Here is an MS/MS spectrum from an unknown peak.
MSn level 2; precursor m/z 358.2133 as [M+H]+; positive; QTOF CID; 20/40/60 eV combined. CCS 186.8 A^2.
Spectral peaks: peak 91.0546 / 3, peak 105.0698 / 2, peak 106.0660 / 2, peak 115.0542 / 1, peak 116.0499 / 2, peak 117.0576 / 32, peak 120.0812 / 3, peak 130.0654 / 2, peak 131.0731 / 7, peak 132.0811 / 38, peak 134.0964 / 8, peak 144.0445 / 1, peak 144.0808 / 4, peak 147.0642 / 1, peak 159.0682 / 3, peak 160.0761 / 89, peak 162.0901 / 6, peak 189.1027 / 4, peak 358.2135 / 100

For [M+H]+ the neutral molecule weighs 358.2133 - 1.0073 = 357.2060.
Taking C20H27N3O3 from the 41 candidates at 10 ppm (+2.2 ppm error, RDBE 9).
What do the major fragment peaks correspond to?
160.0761 C10H10NO+, loss of C10H18N2O2
134.0964 C9H12N+, loss of C11H16N2O3
132.0811 C9H10N+, loss of C11H18N2O3
131.0731 C9H9N+, loss of C11H19N2O3
117.0576 C8H7N+, loss of C12H21N2O3
Explained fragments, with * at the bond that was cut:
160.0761 *C(=O)c1ccc(C)nc1C1CC1
134.0964 *c1ccc(C)nc1C1CC1
132.0811 *c1ccc(C)nc1C1CC1
131.0731 *c1ccc(C)nc1C1CC1
We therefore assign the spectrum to C(N)(=O)C1CCC(C2CCN(C(=O)c3ccc(C)nc3C3CC3)CC2)O1, a compound of formula C20H27N3O3.
